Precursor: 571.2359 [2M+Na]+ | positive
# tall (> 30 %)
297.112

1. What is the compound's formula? C14H15FN4O
2. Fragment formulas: 297.112 C14H15FN4NaO+
3. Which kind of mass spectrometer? Bruker timsTOF Pro 2
4. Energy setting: 20 eV
5. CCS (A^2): 226.2
